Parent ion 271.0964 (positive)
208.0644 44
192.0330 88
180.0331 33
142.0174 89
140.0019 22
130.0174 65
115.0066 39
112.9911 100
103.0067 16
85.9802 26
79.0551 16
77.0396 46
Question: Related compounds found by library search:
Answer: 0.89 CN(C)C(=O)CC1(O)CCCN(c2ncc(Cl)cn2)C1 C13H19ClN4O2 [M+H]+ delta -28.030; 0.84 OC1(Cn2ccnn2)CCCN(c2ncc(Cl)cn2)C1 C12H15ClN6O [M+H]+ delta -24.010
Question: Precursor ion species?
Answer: [M+H]+
Question: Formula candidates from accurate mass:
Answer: C11H15ClN4O2 (+2.9 ppm), C17H15FS (+4.7 ppm), C10H19ClO6 (+7.8 ppm), C10H16F2O6 (-8.8 ppm), C12H10N6O2 (+9.6 ppm); 32 CHNOPSFCl formulas within 10 ppm
Question: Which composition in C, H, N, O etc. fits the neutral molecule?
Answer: C11H15ClN4O2
Question: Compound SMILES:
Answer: NC(=O)CC1(O)CCCN(c2ncc(Cl)cn2)C1
Question: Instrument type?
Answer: Bruker timsTOF Pro 2
Question: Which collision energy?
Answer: 60 eV
Question: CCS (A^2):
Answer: 153.6
